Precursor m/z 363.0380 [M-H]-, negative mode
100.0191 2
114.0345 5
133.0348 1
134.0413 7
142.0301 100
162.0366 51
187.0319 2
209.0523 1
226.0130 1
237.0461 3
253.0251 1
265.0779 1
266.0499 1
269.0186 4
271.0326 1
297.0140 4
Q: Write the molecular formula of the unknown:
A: C17H14ClFN2O2S
Q: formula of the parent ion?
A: C17H13ClFN2O2S-
Q: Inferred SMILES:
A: CCN(Cc1ccc(Cl)s1)C(=O)c1cc(=O)[nH]c2ccc(F)cc12
Q: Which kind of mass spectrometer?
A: Bruker timsTOF Pro 2
Q: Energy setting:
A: 60 eV
Q: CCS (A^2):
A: 183.2
